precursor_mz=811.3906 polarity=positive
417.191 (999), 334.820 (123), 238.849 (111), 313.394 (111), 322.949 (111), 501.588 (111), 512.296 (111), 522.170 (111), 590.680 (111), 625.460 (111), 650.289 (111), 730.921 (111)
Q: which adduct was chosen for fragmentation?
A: [2M+Na]+
Q: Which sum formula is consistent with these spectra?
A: C22H26N4O3
Q: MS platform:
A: Bruker timsTOF Pro 2
Q: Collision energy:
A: 60 eV
Q: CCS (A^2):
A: 284.5
